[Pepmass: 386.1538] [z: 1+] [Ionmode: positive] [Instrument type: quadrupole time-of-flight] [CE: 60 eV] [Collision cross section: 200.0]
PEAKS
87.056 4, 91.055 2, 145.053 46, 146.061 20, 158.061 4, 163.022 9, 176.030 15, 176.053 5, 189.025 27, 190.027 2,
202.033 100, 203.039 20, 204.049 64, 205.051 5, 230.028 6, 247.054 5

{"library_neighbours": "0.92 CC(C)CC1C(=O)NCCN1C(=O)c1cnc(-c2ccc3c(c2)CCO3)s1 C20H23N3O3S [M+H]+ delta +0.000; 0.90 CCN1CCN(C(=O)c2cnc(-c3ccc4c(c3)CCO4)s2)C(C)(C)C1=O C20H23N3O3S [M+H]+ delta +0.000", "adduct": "[M+H]+", "formula": "C20H23N3O3S", "precursor_ion": "C20H24N3O3S+", "fragments": "230.028 C12H8NO2S+, 204.049 C11H10NOS+, 202.033 C11H8NOS+, 189.025 C10H7NOS+, 176.030 C8H6N3S+", "groups": "amide; lactam; benzene ring; piperazine; thiazole", "smiles": "CCCC1(C)C(=O)NCCN1C(=O)c1cnc(-c2ccc3c(c2)CCO3)s1"}
